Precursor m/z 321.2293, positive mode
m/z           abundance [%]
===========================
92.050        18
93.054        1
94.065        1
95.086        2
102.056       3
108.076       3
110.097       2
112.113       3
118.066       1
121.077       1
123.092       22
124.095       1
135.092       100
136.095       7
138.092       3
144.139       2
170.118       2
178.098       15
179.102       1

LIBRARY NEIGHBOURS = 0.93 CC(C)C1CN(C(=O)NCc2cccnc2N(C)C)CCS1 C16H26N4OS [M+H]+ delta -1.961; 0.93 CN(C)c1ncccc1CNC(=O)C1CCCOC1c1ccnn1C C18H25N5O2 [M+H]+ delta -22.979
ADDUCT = [M+H]+
FORMULA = C17H28N4O2
FRAGMENTS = 135.092 C8H11N2+; 123.092 C7H11N2+; 92.050 C6H6N+
GROUPS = methoxy; urea; pyridine
SMILES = COCC1CCCN(C(=O)NCc2cccnc2N(C)C)CC1
INSTRUMENT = Bruker timsTOF Pro 2
COLLISION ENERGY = 40 eV
CCS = 175.6
